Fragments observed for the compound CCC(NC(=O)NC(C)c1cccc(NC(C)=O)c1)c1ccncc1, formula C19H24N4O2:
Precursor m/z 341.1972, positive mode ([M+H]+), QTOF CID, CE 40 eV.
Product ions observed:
80.0490 4 C5H6N+
92.0496 10 C6H6N+
108.0686 5 C6H8N2+
120.0812 100 C8H10N+
134.0482 4 C7H6N2O+
135.0918 3 C8H11N2+
137.1077 5 C8H13N2+
144.0811 3 C10H10N+
162.0918 27 C10H12NO+
163.0881 17 C9H11N2O+
180.1133 4 C9H14N3O+
